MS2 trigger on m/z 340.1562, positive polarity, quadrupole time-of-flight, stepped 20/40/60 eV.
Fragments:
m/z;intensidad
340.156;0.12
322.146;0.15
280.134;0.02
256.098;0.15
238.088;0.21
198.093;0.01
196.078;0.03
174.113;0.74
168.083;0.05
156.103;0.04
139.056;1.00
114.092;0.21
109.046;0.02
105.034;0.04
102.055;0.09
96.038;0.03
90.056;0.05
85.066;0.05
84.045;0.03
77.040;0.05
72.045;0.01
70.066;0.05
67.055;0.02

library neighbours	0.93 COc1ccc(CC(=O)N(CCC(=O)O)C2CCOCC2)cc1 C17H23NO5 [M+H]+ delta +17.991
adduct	[M+H]+
neutral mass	339.1482
formula	C17H22FNO5
fragments	238.088 C12H13FNO3+, 174.113 C8H16NO3+, 139.056 C8H8FO+
smiles	COc1ccc(CC(=O)N(CCC(=O)O)C2CCOCC2)cc1F
